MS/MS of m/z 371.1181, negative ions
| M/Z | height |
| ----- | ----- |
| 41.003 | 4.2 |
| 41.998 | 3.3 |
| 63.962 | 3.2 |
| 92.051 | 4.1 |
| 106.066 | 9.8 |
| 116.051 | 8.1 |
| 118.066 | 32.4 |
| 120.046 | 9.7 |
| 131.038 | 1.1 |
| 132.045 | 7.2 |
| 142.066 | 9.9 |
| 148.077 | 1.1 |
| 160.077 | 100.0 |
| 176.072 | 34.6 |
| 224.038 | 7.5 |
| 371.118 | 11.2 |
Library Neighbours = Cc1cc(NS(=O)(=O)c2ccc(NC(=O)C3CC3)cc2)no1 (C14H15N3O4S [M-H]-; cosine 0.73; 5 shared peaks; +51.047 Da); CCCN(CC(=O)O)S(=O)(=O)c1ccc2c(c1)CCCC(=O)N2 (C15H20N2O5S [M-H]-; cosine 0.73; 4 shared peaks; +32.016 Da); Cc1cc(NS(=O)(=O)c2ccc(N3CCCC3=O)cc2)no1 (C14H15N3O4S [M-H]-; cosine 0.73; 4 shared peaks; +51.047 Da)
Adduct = [M-H]-
Candidate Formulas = C18H20N4O3S (-0.6 ppm), C17H28Cl2F2S (-0.8 ppm), C13H21ClN8OS (+1.7 ppm), C18H18ClFN6 (-3.2 ppm); 52 CHNOPSFCl formulas within 5 ppm
Formula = C18H20N4O3S
Fragments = 160.077 C10H10NO-; 142.066 C10H8N-; 120.046 C7H6NO-; 118.066 C8H8N-; 106.066 C7H8N-
Groups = lactam; sulfonamide; benzene ring; pyrimidine
Smiles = Cc1ncc(NS(=O)(=O)c2ccc3c(c2)CCCC(=O)N3)c(C2CC2)n1
Instrument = Orbitrap ID-X, MSn scans merged into one pseudo-MS2
Collision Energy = NCE 20/40/45/60 merged
